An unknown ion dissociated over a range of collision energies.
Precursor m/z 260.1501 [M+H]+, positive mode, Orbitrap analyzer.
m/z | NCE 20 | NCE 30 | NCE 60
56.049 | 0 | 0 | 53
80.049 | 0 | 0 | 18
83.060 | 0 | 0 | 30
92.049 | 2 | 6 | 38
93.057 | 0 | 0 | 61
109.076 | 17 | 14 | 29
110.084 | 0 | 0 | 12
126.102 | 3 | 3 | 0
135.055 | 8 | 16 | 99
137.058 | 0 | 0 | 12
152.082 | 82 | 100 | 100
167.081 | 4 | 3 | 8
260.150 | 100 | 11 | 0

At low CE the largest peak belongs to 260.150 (C13H18N5O+); by high CE, 152.082 (C7H10N3O+) is largest.
Annotated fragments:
152.082 C7H10N3O+, 137.058 C6H7N3O+, 135.055 C7H7N2O+, 110.084 C6H10N2+, 109.076 C6H9N2+, 93.057 C6H7N+, 92.049 C6H6N+, 80.049 C5H6N+
Which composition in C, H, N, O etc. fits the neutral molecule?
C13H17N5O
Give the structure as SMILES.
Cc1nn(C)c(C)c1NC(=O)NCc1cccnc1
What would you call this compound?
1-[(pyridin-3-yl)methyl]-3-(1,3,5-trimethyl-1H-pyrazol-4-yl)urea
